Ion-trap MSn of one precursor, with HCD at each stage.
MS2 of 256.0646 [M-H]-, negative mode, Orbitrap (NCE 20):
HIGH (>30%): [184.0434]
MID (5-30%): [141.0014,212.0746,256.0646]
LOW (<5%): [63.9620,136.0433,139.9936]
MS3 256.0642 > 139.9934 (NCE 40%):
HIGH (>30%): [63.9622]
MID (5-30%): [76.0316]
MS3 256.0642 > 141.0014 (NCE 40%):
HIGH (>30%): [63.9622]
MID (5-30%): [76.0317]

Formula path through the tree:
C11H14NO4S- -(C5H10NO2)-> C6H4O2S-
C11H14NO4S- -(C5H9NO2)-> C6H5O2S-
Which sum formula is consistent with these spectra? C11H15NO4S
Q: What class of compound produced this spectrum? Benzenoids > Benzene and substituted derivatives > Benzenesulfonamides
Common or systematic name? Etebenecid
Give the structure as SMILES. O=S(=O)(c1ccc(C(=O)O)cc1)N(CC)CC
